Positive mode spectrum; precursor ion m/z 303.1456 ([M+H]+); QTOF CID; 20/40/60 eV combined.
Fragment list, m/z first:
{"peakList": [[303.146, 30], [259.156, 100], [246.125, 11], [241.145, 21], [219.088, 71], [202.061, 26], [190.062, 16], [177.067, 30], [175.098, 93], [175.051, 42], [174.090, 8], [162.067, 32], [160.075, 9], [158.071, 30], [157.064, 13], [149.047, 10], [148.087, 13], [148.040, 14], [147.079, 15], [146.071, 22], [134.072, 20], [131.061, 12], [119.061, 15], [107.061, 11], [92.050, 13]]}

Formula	C15H18N4O3
Name	5-{[(5-butyl-1,2,4-oxadiazol-3-yl)methyl]amino}-3-methyl-2,3-dihydro-1,3-benzoxazol-2-one
Smiles	CCCCc1nc(CNc2ccc3oc(=O)n(C)c3c2)no1
